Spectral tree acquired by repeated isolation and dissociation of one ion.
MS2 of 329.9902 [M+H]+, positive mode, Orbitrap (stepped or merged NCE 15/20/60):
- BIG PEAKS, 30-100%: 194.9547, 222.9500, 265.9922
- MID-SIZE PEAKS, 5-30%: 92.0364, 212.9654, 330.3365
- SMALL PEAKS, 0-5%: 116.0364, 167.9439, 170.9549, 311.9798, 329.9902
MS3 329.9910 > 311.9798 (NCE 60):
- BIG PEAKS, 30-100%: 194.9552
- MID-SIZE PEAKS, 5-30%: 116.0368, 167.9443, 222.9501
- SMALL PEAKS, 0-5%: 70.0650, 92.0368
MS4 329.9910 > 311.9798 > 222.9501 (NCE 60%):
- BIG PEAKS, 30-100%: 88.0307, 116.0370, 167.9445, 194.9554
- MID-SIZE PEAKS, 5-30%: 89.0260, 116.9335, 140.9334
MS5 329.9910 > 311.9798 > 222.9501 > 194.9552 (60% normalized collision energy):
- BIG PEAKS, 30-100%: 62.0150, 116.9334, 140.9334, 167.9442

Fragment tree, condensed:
C11H13BrN3O2S+ -(H2O)-> C11H11BrN3OS+ -(C3H7NS)-> C8H4BrN2O+ -(CO)-> C7H4BrN2+
{"formula": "C11H12BrN3O2S", "smiles": "C[S+]([O-])CCNC(=O)c1ccc2c(Br)cnn2c1"}
